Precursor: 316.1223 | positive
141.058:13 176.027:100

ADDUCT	[M+H]+
FORMULA	C17H18ClN3O
PRECURSOR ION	C17H19ClN3O+
GROUPS	lactam, tertiary amine, benzene ring, pyridine, piperidine, aryl chloride
SMILES	n1cccc2ccc(Cl)c(CN3CCCC4C(=O)NCC43)c12
INSTRUMENT	Bruker timsTOF Pro 2
COLLISION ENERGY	40 eV
CCS	167.4
